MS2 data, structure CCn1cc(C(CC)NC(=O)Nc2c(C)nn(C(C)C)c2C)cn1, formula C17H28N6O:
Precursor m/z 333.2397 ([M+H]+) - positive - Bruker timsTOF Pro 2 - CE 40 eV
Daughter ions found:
strong (>30%): 138.067 [C6H8N3O+] 137.108 [C8H13N2+]
medium (5-30%): 109.076 [C6H9N2+] 180.114 [C9H14N3O+] 95.060 [C5H7N2+]
weak (<5%): 81.045 [C4H5N2+] 155.094 [C6H11N4O+] 110.075
Ion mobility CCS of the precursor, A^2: 188.4
